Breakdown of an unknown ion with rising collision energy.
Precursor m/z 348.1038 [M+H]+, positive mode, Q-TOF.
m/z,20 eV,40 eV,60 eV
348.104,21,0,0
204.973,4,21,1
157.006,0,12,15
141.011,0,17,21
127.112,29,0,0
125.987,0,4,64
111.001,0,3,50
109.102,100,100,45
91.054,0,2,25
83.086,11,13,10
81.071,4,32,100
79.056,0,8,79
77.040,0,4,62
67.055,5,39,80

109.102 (C8H13+) is most intense at low collision energy but is overtaken by 81.071 (C6H9+) at high collision energy.
fragments: 204.973 C7H6ClO3S+, 141.011 C7H6ClO+, 127.112 C8H15O+, 111.001 C6H4Cl+, 109.102 C8H13+, 91.054 C7H7+, 83.086 C6H11+, 81.071 C6H9+
formula: C15H22ClNO4S
name: 3-chloro-4-methoxy-N-[2-(propan-2-yl)oxan-4-yl]benzene-1-sulfonamide
smiles: COc1ccc(S(=O)(=O)NC2CCOC(C(C)C)C2)cc1Cl
